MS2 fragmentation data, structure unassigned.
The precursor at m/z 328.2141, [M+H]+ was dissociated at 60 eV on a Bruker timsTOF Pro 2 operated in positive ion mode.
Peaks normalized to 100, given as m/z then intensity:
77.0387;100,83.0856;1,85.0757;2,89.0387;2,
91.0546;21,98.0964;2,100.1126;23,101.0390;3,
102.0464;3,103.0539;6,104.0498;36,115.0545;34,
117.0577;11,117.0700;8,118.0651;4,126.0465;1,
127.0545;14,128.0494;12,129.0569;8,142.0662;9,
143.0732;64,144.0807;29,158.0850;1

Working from [M+H]+: M = 328.2141 - 1.0073 = 327.2068 Da.
16 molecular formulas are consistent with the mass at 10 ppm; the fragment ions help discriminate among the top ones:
C15H26FN5O2 -0.7 ppm, 77%
C16H30N3O2P -2.3 ppm, 74%
C18H25N5O +2.8 ppm, 100%
best_formula=C18H25N5O ppm_error=+2.8 rdbe=9
Here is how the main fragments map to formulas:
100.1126 C6H14N+, loss of C12H12N4O
77.0387 C6H5+, loss of C12H21N5O; phenyl
Which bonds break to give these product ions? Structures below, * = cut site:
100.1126 *N1CCCCCC1
77.0387 *c1ccccc1
Result: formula C18H25N5O, SMILES CC(NCC(=O)N1CCCCCC1)c1cn(-c2ccccc2)nn1
